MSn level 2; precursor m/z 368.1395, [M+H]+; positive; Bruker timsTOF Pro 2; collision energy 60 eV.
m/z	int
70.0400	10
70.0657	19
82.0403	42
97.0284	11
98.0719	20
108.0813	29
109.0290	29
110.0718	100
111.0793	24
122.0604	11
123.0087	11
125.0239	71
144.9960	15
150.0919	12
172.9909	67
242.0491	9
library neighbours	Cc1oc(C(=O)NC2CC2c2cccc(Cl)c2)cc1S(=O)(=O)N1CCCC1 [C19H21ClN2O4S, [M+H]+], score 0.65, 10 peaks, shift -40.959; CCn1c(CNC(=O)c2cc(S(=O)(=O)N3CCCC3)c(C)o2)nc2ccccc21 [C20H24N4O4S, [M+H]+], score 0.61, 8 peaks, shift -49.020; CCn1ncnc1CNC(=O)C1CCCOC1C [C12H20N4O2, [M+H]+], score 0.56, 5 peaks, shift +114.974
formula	C15H21N5O4S
fragments	172.9909 C6H5O4S+; 110.0718 C5H8N3+; 109.0290 C6H5O2+; 98.0719 C4H8N3+; 82.0403 C3H4N3+
groups	amide; sulfonamide; pyrrolidine; furan
smiles	O=S(=O)(c1cc(C(=O)NCc2nncn2CC)oc1C)N1CCCC1
name	N-[(4-ethyl-4H-1,2,4-triazol-3-yl)methyl]-5-methyl-4-(pyrrolidine-1-sulfonyl)furan-2-carboxamide
